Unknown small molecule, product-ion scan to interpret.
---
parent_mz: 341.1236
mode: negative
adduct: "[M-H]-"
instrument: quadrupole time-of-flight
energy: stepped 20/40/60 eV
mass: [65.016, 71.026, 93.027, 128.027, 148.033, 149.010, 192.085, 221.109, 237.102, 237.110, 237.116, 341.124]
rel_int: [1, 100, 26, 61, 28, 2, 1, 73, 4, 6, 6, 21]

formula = C15H17F3N4O2
smiles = C(NC(=O)NCC(C)(C)c1ccc(F)cc1)c1nc(C(F)F)no1
